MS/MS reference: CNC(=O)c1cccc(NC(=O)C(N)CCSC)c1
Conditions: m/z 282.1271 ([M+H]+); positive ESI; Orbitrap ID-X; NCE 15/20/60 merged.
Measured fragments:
56.049:47[C3H6N+] 58.028:8[C2H4NO+] 61.010:67[C2H5S+] 94.065:15[C6H8N+] 104.053:100[C4H10NS+] 120.044:3[C7H6NO+] 151.086:53[C8H11N2O+] 234.124:4[C12H16N3O2+] 282.127:3[C13H20N3O2S+]
